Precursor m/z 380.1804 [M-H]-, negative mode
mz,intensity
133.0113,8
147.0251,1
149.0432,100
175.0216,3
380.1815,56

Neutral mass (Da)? 381.1875. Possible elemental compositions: C22H27N3OS (+0.5 ppm), C19H28FN3O2S (-2.5 ppm), C12H28FN9S2 (-4.3 ppm), C14H26ClF2N7O (+5.6 ppm); 59 CHNOPSFCl formulas within 10 ppm. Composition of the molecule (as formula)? C22H27N3OS. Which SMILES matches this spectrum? O=C(NCCC1CCN(c2ccncc2)CC1)C1CCSc2ccccc21. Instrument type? Bruker timsTOF Pro 2. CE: stepped 20/40/60 eV. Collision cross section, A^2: 193.8.
